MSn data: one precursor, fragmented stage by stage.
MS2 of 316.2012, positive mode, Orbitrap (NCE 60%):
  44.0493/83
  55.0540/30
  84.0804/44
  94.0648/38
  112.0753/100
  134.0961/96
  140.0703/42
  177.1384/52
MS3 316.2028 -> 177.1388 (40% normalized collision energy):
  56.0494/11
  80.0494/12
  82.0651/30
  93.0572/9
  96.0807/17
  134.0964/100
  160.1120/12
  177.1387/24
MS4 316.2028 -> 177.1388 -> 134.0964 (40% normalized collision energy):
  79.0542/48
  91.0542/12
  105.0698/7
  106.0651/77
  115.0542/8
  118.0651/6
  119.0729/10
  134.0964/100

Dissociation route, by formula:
C18H26N3O2+ -(C7H9NO2)-> C11H17N2+ -(C2H5N)-> C9H12N+
Q: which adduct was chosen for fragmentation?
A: [M+H]+
Q: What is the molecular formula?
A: C18H25N3O2
Q: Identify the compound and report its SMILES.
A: CN1CCC(C(=O)N2CCC(Cc3cccnc3)CC2)CC1=O
